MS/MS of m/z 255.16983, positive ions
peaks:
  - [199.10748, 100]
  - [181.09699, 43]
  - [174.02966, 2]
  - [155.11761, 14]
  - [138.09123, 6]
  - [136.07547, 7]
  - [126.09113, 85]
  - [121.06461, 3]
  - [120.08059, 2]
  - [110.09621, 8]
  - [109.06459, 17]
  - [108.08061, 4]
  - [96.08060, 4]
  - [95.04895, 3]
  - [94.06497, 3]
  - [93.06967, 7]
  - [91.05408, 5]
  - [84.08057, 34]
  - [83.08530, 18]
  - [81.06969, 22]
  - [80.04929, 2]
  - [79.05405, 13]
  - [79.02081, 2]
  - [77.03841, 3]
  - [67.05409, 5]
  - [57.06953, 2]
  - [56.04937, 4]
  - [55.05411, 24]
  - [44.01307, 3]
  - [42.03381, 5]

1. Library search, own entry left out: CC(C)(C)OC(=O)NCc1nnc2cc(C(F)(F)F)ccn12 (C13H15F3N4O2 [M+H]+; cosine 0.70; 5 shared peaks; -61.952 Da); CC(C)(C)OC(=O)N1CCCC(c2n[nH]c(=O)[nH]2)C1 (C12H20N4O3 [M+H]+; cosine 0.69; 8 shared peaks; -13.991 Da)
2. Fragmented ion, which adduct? [M+H]+
3. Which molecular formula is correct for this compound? C13H22N2O3
4. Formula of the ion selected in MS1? C13H23N2O3+
5. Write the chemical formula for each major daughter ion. 199.10748 C9H15N2O3+, 181.09699 C9H13N2O2+, 126.09113 C7H12NO+, 109.06459 C7H9O+, 84.08057 C5H10N+, 83.08530 C6H11+, 81.06969 C6H9+, 55.05411 C4H7+
6. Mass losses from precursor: C4H8 (butene) to 199.10748
7. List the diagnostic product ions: 84.08057 = tetrahydropyridinium (piperidine type)
8. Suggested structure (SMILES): CC(C)(C)OC(=O)N1CCC2(CCC(=O)N2)CC1
9. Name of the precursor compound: tert-Butyl 2-oxo-1,8-diazaspiro[4.5]decane-8-carboxylate
10. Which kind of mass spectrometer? Orbitrap ID-X, MSn scans merged into one pseudo-MS2
11. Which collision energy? merged NCE 15/20/40/60
